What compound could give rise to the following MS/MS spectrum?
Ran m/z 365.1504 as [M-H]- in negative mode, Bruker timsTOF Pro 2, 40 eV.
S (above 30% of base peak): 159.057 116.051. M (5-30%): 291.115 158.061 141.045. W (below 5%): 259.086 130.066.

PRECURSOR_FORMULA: C21H21N2O4-. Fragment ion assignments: 291.115 C18H15N2O2-, 159.057 C9H7N2O-, 116.051 C8H6N-. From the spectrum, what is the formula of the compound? C21H22N2O4. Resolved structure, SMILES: COC(=O)CC(C)(NC(=O)c1cc2ccccc2[nH]1)c1cccc(OC)c1.
